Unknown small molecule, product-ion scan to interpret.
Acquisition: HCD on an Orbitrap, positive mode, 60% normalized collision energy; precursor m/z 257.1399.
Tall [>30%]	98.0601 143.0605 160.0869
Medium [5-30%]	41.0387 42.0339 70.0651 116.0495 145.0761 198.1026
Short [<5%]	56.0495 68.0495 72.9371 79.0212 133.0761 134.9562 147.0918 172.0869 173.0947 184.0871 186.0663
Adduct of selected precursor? [M+H]+
MS2 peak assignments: 160.0869 C9H10N3+, 143.0605 C9H7N2+, 98.0601 C5H8NO+
Which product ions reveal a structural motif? 70.0651 = pyrrolinium (proline/pyrrolidine immonium)
So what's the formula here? C14H16N4O
Structure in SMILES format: Cc1ccc2ncnc(NC3CC(=O)N(C)C3)c2c1
